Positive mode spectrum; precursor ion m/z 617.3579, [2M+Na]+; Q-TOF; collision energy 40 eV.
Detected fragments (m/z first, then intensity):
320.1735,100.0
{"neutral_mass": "297.1841", "formula": "C18H23N3O"}
